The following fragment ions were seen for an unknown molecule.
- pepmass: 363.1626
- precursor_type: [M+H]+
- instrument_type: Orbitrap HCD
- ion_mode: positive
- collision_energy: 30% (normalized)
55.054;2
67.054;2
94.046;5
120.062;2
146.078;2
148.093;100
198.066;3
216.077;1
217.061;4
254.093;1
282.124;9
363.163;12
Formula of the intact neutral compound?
C18H20F2N4O2
Functional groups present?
amide; tertiary amine; benzene ring; piperidine
Which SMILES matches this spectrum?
O=C(NC1CCN(CC(F)F)CC1)c1cnc(Oc2ccccc2)cn1
